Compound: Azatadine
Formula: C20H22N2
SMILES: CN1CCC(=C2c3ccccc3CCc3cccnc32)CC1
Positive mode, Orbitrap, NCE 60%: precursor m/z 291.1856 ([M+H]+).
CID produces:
mz,intensity,formula
260.143,5,C19H18N+
259.135,3,C19H17N+
258.127,11,C19H16N+
248.143,16,C18H18N+
246.127,13,C18H16N+
245.119,78,C18H15N+
244.112,55,C18H14N+
243.104,6,C18H13N+
233.120,100,C17H15N+
232.112,38,C17H14N+
231.104,4,C17H13N+
230.096,7,C17H12N+
219.104,13,C16H13N+
218.096,41,C16H12N+
217.089,4,C16H11N+
204.081,4,C15H10N+
194.096,2,C14H12N+
94.065,3,C6H8N+
44.049,42,C2H6N+
